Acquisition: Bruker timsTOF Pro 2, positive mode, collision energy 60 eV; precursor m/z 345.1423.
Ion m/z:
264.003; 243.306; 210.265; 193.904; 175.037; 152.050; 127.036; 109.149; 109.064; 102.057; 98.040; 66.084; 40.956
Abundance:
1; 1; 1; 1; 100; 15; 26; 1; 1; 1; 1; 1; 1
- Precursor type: [M+H]+
- Elemental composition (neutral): C16H19F3N2O3
- Can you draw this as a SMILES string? CC(C)Oc1ccc(CNC(=O)C2CCC(=O)N2)c(C(F)(F)F)c1
